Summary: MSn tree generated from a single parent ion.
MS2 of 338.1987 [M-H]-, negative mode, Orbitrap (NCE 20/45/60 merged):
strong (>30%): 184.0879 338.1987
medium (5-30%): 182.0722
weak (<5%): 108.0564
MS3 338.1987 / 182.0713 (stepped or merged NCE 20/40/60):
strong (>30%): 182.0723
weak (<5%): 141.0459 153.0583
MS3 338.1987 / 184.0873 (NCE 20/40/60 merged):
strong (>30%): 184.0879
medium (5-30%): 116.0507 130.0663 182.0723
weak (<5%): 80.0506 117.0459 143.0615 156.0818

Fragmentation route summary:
C19H24N5O-, minus C8H16N2O gives C11H8N3-
C19H24N5O-, minus C8H14N2O gives C11H10N3-
- Suggest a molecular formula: C19H25N5O
- Putative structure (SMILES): Cc1ccc(Nc2cccc(C(=O)NCC3(C)CCNCC3)c2)nn1
- Identified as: N-[(4-methylpiperidin-4-yl)methyl]-3-[(6-methylpyridazin-3-yl)amino]benzamide
